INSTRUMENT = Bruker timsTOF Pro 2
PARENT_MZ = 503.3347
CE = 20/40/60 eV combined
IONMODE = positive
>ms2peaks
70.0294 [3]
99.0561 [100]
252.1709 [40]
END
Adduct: [2M+H]+
Neutral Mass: 251.1634
Formula: C13H21N3O2
Smiles: CCCC1(CNC(=O)NCc2ccon2)CCC1
